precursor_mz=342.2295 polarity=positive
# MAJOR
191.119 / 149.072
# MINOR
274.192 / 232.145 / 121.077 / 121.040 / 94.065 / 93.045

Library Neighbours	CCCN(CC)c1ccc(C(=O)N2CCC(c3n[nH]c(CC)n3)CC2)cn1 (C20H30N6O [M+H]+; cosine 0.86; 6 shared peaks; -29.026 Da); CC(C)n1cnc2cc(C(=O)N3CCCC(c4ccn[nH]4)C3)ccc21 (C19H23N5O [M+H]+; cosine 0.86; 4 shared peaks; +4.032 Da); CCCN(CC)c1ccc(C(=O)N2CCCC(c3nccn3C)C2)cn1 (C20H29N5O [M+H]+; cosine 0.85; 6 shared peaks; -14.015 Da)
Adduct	[M+H]+
Candidate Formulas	C19H27N5O (+1.9 ppm), C11H31N7O3S (+3.9 ppm), C15H33ClFN3O2 (-6.8 ppm), C16H31N5OS (-7.9 ppm), C12H32N5O4P (+8.9 ppm); 18 CHNOPSFCl formulas within 10 ppm
Formula	C19H27N5O
Smiles	CCN(c1ccc(C(=O)N2CCCC2Cn2cccn2)cn1)C(C)C
Instrument	Bruker timsTOF Pro 2
Collision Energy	40 eV
Ccs	191.8
